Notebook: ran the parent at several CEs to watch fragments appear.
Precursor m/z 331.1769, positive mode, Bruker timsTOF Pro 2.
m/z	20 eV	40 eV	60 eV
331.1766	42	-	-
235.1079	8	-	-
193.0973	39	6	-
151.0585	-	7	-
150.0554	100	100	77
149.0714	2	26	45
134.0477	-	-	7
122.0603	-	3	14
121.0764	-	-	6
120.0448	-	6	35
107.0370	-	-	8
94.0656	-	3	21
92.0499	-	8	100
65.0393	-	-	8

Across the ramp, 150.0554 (C8H8NO2+) is the base peak at the low end and 92.0499 (C6H6N+) at the high end.
What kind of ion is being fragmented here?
[M+H]+
Main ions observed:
193.0973 C10H13N2O2+; 150.0554 C8H8NO2+; 149.0714 C8H9N2O+; 122.0603 C7H8NO+; 120.0448 C7H6NO+; 94.0656 C6H8N+; 92.0499 C6H6N+
Top-ranked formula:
C17H22N4O3
Enter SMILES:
c1cc(C)nc(OC)c1C(=O)N1CCOCC1c1c(C)n[nH]c1C
